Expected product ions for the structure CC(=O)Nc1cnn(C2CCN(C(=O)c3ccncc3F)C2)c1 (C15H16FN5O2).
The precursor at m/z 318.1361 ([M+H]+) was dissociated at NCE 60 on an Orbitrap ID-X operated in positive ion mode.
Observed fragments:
193.0770 15
124.0189 100
96.0240 17
84.0552 3
